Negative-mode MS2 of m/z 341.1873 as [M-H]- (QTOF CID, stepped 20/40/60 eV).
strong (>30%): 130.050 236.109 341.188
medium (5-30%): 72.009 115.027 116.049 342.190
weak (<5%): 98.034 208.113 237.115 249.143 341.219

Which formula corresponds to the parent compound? C20H26N2O3
Structural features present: alcohol; methoxy; urea; benzene ring
Annotation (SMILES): COCC(O)CNC(=O)NC(c1cccc(C)c1)c1cccc(C)c1
